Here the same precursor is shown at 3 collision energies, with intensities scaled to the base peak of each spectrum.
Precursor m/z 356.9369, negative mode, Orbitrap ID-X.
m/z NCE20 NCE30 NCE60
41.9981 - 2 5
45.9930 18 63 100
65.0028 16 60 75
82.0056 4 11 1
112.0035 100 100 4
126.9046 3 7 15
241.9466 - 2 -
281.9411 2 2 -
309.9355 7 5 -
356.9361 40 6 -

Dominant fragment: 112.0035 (C4H2NO3-) at low energy, 45.9930 (NO2-) at high energy.
Which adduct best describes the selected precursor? [M-H]-. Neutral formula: C11H7IN2O4. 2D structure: O=C(Nc1ccc(I)cc1)c1ccc([N+](=O)[O-])o1.
